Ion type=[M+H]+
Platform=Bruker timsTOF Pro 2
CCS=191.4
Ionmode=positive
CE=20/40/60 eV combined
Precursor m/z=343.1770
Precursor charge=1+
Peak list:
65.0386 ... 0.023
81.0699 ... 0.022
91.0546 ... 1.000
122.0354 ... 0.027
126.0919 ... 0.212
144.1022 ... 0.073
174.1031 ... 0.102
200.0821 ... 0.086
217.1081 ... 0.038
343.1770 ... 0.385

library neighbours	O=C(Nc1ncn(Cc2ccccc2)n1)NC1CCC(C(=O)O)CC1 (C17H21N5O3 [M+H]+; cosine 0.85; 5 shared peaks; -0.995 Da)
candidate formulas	C13H25F3N4OS (-1.2 ppm), C18H22N4O3 (+1.6 ppm), C10H27ClN8OS (-5.8 ppm); 49 CHNOPSFCl formulas within 10 ppm
formula	C18H22N4O3
smiles	O=C(Nc1cnn(Cc2ccccc2)c1)NC1CCC(C(=O)O)CC1
